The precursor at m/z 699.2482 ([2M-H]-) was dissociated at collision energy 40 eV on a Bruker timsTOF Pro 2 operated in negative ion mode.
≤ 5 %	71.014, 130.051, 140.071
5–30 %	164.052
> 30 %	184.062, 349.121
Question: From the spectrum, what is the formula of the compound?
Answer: C17H19FN2O5
Question: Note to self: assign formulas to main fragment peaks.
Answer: 184.062 C8H10NO4-, 164.052 C9H7FNO-, 140.071 C7H10NO2-, 71.014 C3H3O2-
Question: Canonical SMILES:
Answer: O=C(O)C1COCCN1C(=O)CCN1C(=O)CCc2cc(F)ccc21
Question: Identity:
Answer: 4-[3-(6-fluoro-2-oxo-1,2,3,4-tetrahydroquinolin-1-yl)propanoyl]morpholine-3-carboxylic acid
